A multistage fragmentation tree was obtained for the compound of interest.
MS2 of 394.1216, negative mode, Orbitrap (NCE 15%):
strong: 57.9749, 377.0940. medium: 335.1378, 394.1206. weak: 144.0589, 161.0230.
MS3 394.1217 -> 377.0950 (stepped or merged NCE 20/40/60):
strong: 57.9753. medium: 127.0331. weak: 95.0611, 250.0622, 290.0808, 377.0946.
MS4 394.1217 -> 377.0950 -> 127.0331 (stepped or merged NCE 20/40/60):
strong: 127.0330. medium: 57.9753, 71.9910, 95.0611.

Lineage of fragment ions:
C21H20N3O3S- -(H3N)-> C21H17N2O3S- -(C16H10O3)-> C5H7N2S-
What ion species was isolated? [M-H]-
So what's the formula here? C21H21N3O3S
Annotation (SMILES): CCC(CC(c1ccccc1)c1c(O)c2ccccc2oc1=O)=NNC(N)=S
Putative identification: 3-{3-[(aminocarbothioyl)hydrazono]-1-phenylpentyl}-4-hydroxy-2H-chromen-2-one
